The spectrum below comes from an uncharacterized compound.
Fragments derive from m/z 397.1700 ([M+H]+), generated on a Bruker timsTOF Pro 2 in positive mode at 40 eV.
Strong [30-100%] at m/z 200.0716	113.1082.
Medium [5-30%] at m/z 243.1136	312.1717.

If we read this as [M+H]+, the neutral should be 397.1700 - 1.0073 = 396.1627 Da.
Formula: C21H24N4O2S, +1.8 ppm, RDBE 12 (one of 117 candidates at 10 ppm).
Main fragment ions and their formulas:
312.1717 C18H22N3O2+, loss of C3H3NS
243.1136 C14H15N2O2+, loss of C7H10N2S
200.0716 C12H10NO2+, loss of C9H15N3S
113.1082 C6H13N2+, loss of C15H12N2O2S
Bond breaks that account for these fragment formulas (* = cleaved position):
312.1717 *C(C)N1CCN(C(=O)c2cnc3c(C)cc(C)cc3c2O)CC1
200.0716 *C(=O)c1cnc2c(C)cc(C)cc2c1O
113.1082 *C(C)N1CCN(*)CC1
Our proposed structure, Cc1cc(C)c2ncc(C(=O)N3CCN(C(C)c4nccs4)CC3)c(O)c2c1, matches the formula C21H24N4O2S.
WARNING: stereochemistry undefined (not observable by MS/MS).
